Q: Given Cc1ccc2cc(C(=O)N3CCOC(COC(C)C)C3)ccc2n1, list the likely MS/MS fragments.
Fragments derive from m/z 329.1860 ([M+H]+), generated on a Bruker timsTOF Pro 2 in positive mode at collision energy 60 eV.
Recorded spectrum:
128.0510:11[C9H6N+] 142.0661:9[C10H8N+] 143.0735:100[C10H9N+] 144.0813:57[C10H10N+] 157.0892:20 172.0768:25[C11H10NO+] 199.0876:25[C12H11N2O+] 287.1403:8[C16H19N2O3+]
